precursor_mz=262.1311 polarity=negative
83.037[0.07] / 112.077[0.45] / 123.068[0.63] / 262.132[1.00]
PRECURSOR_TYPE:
[M-H]-
Candidate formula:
C12H17N5O2
Determine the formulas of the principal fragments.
123.068 C5H7N4-, 112.077 C6H10NO-, 83.037 C2H3N4-
Best-matching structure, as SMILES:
CC1(C(=O)Nc2nncn2C2CC2)CCCNC1=O
Instrument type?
Bruker timsTOF Pro 2
Which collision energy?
20 eV
Collision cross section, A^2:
160.7
